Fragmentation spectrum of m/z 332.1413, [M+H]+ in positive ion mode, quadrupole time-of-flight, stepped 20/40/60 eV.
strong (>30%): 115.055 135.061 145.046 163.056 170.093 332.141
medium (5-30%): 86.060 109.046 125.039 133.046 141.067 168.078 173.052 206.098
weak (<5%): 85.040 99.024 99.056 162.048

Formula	C17H18FN3O3
Smiles	Cc1nnc(C2CN(C(=O)C3CC3c3ccccc3F)CCO2)o1
